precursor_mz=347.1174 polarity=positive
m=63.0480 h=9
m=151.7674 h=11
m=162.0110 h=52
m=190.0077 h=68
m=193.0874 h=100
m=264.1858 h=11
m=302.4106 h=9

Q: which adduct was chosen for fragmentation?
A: [M+H]+
Q: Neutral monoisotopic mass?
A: 346.1100
Q: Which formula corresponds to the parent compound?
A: C16H18N4O3S
Q: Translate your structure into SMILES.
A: n1c(C(=O)N2CCCC(CCC(=O)O)C2)csc1-c1ncccn1
Q: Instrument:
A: Bruker timsTOF Pro 2
Q: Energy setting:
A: 40 eV
Q: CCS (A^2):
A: 171.0
